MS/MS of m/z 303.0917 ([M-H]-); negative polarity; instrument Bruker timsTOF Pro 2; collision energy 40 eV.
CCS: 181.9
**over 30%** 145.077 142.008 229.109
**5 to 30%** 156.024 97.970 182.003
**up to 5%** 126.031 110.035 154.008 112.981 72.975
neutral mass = 304.0994
precursor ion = C14H15N4O2S-
fragments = 182.003 C6H4N3O2S-; 156.024 C5H6N3OS-; 142.008 C4H4N3OS-
formula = C14H16N4O2S
rdbe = 9
groups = amide, phenol, thioether, benzene ring
smiles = Cc1ccc(NC(=O)CSc2nnc(C)c(O)n2)c(C)c1
